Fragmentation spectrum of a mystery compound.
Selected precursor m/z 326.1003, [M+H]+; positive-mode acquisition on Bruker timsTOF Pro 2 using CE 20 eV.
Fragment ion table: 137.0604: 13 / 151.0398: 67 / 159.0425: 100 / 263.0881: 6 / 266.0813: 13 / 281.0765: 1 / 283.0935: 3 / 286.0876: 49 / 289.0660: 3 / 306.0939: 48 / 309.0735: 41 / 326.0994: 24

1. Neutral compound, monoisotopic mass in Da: 325.0926
2. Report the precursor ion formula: C16H15F3NO3+
3. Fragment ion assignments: 286.0876 C16H13FNO3+; 159.0425 C8H6F3+; 151.0398 C8H7O3+
4. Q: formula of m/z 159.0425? C8H6F3+
5. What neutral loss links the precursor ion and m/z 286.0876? F2H2
6. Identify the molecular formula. C16H14F3NO3
7. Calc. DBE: 9
8. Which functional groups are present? amide, methoxy, benzene ring, trifluoromethyl
9. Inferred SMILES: COc1cccc(C(N)=O)c1OCc1cccc(C(F)(F)F)c1
10. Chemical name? 3-methoxy-2-{[3-(trifluoromethyl)phenyl]methoxy}benzamide
